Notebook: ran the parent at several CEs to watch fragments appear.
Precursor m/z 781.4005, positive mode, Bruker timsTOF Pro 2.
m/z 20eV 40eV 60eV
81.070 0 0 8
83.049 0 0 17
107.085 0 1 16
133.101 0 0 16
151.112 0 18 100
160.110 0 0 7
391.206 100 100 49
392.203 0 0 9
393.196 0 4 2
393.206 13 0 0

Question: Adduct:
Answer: [2M+H]+
Question: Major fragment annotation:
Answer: 151.112 C10H15O+; 133.101 C10H13+; 107.085 C8H11+; 83.049 C5H7O+
Question: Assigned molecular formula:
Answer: C21H30N2O3S
Question: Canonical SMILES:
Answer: O=S(=O)(c1ccc(CNC2C3CCOC3C23CCCC3)cc1)N1CCCC1
